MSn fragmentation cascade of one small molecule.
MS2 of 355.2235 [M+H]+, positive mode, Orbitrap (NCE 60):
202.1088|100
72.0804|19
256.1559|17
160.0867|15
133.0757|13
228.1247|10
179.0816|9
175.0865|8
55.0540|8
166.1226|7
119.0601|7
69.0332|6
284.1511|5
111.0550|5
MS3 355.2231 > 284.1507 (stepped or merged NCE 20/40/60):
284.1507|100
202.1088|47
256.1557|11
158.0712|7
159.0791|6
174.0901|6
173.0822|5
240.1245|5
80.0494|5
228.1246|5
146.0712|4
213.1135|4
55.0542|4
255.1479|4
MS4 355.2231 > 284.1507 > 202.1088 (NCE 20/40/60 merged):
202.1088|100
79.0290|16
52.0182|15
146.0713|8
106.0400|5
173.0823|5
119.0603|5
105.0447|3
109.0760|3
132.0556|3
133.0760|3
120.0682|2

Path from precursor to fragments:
C19H27N6O+ -(C4H9N)-> C15H18N5O+ -(C5H6O)-> C10H12N5+
What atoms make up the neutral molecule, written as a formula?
C19H26N6O
Enter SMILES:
Cc1cc(C)n(-c2cncc(N3CCC(C(=O)N4CCCC4)CC3)n2)n1
